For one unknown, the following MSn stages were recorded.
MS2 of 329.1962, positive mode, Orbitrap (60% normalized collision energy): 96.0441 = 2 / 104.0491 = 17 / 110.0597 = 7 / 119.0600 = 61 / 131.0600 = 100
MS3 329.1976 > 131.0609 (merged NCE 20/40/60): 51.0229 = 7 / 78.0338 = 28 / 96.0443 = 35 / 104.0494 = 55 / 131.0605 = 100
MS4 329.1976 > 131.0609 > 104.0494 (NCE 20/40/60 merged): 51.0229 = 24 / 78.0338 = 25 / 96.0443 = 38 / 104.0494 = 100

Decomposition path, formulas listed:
C18H25N4O2+ -(C10H18N2O2)-> C8H7N2+ -(CHN)-> C7H6N+
{"adduct": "[M+H]+", "formula": "C18H24N4O2", "smiles": "O=C(NCc1cnn2ccccc12)NC1CCOC2(CCCC2)C1"}
